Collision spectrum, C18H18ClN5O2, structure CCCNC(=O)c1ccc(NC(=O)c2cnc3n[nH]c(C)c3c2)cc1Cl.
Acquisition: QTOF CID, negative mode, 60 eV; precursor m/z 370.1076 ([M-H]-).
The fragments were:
90.0355:46 90.0451:28 104.0487:52 106.0405:744 116.0135:238 132.0576:999 143.0341:55 151.9909:68 159.0194:252 160.0515:34 206.0645:46 221.0794:29 248.0684:86 249.0836:39 276.0873:37 284.0416:56
